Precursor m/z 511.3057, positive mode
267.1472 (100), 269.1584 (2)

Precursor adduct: [2M+Na]+. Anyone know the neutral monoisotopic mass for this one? 244.1576. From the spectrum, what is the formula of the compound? C15H20N2O. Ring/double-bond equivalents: 7. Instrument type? Bruker timsTOF Pro 2. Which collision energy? 20 eV. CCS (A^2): 232.1.
